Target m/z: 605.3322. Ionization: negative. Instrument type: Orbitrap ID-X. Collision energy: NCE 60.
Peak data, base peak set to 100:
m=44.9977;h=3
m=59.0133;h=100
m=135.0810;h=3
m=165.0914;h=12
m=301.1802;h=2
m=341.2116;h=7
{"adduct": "[M+HCOO]-", "formula": "C32H48O8", "rdbe": "9", "smiles": "CC(=O)OC(C)(C)CCC(=O)C(C)(O)C1C(O)CC2(C)C3CC=C4C(CC(O)C(=O)C4(C)C)C3(C)C(=O)CC12C", "name": "Dihydrocucurbitacin b", "reported_from": "Bryonia alba, Wilbrandia ebracteata, Bryonia dioica, among others"}
